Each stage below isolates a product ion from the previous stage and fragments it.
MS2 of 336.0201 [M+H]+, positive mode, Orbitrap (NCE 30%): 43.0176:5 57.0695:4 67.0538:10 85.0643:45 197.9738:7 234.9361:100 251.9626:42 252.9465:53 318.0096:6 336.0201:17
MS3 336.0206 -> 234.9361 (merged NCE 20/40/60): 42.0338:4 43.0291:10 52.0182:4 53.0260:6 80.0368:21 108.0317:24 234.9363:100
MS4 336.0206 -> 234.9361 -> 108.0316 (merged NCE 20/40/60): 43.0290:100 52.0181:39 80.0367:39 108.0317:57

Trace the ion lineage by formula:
C10H15IN3O2+ -(C5H11NO)-> C5H4IN2O+ -(I)-> C5H4N2O+
formula	C10H14IN3O2
smiles	Cn1cc(I)c(C(=O)NCC2CCCO2)n1
